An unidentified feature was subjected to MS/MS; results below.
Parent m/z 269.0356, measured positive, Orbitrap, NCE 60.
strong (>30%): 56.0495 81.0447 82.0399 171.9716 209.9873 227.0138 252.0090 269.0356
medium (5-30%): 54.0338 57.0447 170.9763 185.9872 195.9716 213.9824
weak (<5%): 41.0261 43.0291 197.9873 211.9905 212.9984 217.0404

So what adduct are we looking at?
[M+H]+
Based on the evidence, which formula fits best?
C11H10Cl2N4
Substructures:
aniline nitrogen; benzene ring; pyrimidine; aryl chloride
Enter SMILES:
CNc1cc(-c2cccc(Cl)c2Cl)nc(N)n1
